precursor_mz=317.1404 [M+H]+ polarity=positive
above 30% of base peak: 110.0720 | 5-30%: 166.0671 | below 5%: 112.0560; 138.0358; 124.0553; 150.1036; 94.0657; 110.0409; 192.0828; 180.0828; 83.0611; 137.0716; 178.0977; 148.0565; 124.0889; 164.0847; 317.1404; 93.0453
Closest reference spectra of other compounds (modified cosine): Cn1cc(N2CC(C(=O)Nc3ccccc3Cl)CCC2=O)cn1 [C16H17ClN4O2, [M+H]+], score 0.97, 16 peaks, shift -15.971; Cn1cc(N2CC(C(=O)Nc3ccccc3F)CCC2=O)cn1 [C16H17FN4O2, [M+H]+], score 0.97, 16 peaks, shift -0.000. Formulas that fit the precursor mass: C16H17FN4O2 (-1.4 ppm), C9H17FN10S (-3.5 ppm), C11H20N6O3S (+4.3 ppm), C9H22F2N6S2 (+5.0 ppm); 47 CHNOPSFCl formulas within 10 ppm. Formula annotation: C16H17FN4O2. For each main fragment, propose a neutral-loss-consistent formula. 166.0671 C9H9FNO+; 138.0358 C7H5FNO+; 124.0553 C7H7FN+; 112.0560 C6H7FN+. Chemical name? N-(3-fluorophenyl)-1-(1-methyl-1H-pyrazol-4-yl)-6-oxopiperidine-3-carboxamide. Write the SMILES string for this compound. Cn1cc(N2CC(C(=O)Nc3cccc(F)c3)CCC2=O)cn1. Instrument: Bruker timsTOF Pro 2. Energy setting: 40 eV. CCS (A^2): 179.8.
